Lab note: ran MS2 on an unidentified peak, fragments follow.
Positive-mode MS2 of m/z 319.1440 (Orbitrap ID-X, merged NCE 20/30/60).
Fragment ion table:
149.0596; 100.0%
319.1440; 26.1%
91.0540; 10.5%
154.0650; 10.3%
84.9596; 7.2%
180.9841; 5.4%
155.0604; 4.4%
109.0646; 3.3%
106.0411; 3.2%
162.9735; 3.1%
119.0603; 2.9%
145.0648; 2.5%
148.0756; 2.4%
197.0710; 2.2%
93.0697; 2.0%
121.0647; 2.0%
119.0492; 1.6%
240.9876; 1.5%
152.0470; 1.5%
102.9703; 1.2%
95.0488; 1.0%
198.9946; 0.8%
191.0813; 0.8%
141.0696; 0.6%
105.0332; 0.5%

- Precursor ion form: [M+H]+
- Predicted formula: C20H18N2O2
- Predicted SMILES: COc1cc(C)ccc1C(=O)NN=Cc1cccc2ccccc12
- Common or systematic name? 2-methoxy-4-methyl-N'-(1-naphthylmethylene)benzohydrazide
